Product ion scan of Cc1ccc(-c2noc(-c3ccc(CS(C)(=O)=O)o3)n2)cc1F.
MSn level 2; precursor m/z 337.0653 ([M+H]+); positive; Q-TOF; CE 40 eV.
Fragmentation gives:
major [30-100%]:
108.0207
moderate [5-30%]:
80.0259,97.0285,123.0086,125.0238,187.0065,229.0783
minor [0-5%]:
122.0239,136.0560,186.0592,201.0828,214.0553
